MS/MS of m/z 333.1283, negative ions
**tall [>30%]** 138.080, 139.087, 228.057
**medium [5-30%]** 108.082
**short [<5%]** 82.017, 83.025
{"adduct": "[M-H]-", "candidate_formulas": "C17H19F5O (-0.1 ppm), C17H22N2O3S (+1.4 ppm), C13H18N8OS (+9.4 ppm); 61 CHNOPSFCl formulas within 10 ppm", "formula": "C17H22N2O3S", "precursor_ion": "C17H21N2O3S-", "smiles": "Cc1ccc(CS(=O)CC(=O)Nc2cc(C(C)(C)C)no2)cc1", "instrument": "Bruker timsTOF Pro 2", "collision_energy": "40 eV", "ccs": "189.4"}
